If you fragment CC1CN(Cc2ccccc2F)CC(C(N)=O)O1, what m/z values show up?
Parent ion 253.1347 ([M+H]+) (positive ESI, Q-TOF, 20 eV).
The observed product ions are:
big peaks (> 30 %): 109.0454 [C7H6F+], 208.1138 [C12H15FNO+], 253.1353 [C13H18FN2O2+]
mid-size peaks (5–30 %): 100.0765 [C5H10NO+]
small peaks (≤ 5 %): 143.0820 [C6H11N2O2+]
Ion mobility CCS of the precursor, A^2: 156.3
